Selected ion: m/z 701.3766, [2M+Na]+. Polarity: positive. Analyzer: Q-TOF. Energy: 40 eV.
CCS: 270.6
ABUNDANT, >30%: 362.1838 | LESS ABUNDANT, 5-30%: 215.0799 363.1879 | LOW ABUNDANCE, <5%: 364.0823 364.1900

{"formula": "C20H25N3O2", "fragments": "362.1838 C20H25N3NaO2+, 215.0799 C10H12N2NaO2+", "smiles": "Cc1ccccc1C1CC1NC(=O)c1c(C)nc(C(C)(C)C)[nH]c1=O"}
